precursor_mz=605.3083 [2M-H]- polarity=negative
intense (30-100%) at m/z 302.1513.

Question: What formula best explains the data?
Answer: C16H21N3O3
Question: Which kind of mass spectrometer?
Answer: Bruker timsTOF Pro 2
Question: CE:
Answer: 20 eV
Question: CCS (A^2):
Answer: 228.8
